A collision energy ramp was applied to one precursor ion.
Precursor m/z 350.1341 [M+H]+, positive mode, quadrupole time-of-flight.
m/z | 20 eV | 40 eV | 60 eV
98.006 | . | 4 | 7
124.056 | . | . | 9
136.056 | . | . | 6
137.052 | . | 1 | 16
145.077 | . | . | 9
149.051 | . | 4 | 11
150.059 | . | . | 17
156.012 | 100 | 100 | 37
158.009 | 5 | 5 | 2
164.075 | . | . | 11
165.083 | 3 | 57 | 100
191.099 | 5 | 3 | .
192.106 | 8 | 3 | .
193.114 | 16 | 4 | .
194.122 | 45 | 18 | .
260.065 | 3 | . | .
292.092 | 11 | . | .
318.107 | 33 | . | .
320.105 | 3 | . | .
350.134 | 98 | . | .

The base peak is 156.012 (C6H6NO2S+) when the collision energy is low and 165.083 (C9H10FN2+) when it is high.
1. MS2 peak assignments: 318.107 C16H17FN3OS+, 292.092 C14H15FN3OS+, 193.114 C11H14FN2+, 165.083 C9H10FN2+, 156.012 C6H6NO2S+, 149.051 C8H6FN2+
2. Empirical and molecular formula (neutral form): C17H20FN3O2S
3. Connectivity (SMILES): CCCN1CCN(C(=O)c2csc(COC)n2)c2cc(F)ccc21
4. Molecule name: 6-fluoro-4-[2-(methoxymethyl)-1,3-thiazole-4-carbonyl]-1-propyl-1,2,3,4-tetrahydroquinoxaline
